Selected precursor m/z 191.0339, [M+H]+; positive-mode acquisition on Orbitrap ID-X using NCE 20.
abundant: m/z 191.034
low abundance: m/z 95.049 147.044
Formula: C10H6O4
Rdbe: 8
Class: Benzopyrans / 1-benzopyrans
Smiles: O=C(O)c1cc(=O)c2ccccc2o1
Name: chromocarb
